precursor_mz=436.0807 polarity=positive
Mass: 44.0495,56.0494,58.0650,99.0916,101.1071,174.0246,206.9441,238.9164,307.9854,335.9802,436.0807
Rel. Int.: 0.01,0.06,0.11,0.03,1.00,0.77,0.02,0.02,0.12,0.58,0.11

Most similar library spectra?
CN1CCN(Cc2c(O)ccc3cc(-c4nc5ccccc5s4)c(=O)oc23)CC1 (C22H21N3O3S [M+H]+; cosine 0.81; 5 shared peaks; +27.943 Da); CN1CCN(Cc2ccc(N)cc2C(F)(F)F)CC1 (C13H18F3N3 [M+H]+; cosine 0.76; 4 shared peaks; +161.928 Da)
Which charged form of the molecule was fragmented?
[M+H]+
Enter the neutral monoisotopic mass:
435.0728
Write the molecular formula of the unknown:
C18H22BrN5OS
Give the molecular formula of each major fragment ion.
335.9802 C13H11BrN3OS+, 307.9854 C12H11BrN3S+, 101.1071 C5H13N2+
Resolved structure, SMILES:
c1ccc(C(c2sc3nc(CC)nn3c2O)N2CCN(C)CC2)cc1Br
Instrument:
Orbitrap ID-X
CE:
merged NCE 20/30/60
